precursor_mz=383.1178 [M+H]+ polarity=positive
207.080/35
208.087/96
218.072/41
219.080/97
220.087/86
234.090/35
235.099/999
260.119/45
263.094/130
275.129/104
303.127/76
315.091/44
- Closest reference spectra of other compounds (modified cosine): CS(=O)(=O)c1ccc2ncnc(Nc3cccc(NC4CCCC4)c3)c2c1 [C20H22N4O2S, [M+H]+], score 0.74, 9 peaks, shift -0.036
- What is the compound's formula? C19H18N4O3S
- Key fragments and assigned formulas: 315.091 C15H15N4O2S+; 275.129 C17H15N4+; 263.094 C15H11N4O+; 235.099 C14H11N4+; 220.087 C14H10N3+
- Tentative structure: O=S(C)(=O)c1ccc2ncnc(Nc3cccc(NC(=O)C4CC4)c3)c2c1
- MS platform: Bruker timsTOF Pro 2
- Collision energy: 60 eV
- CCS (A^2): 201.1
